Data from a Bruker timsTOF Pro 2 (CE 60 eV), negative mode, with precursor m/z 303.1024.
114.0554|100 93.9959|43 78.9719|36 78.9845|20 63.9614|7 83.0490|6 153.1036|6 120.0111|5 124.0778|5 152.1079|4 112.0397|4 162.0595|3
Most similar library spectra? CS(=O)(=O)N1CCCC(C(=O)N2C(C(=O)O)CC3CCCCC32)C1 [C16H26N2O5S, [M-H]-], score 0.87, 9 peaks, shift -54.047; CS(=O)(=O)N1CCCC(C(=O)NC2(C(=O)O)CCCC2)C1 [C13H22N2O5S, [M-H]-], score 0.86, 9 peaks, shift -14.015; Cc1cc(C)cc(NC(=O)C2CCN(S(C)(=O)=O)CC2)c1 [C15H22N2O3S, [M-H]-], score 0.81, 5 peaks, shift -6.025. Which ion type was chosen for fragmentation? [M-H]-. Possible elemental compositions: C12H20N2O5S (+1.3 ppm), C12H21ClN4OS (-9.2 ppm), C8H22ClN4O4P (+9.7 ppm); 53 CHNOPSFCl formulas within 10 ppm. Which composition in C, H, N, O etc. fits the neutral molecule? C12H20N2O5S. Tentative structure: CS(=O)(=O)N1CCCC(C(=O)N2CCCC2C(=O)O)C1.
